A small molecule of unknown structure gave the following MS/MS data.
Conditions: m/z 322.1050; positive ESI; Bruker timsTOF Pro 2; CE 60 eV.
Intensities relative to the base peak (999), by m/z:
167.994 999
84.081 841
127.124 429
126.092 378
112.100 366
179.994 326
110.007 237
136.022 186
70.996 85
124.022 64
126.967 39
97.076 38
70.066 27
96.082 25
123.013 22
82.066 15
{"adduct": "[M+H]+", "formula": "C15H19N3OS2", "smiles": "C1CN(C)C(=O)C(C)(C)N1Cc1cnc(-c2cccs2)s1"}
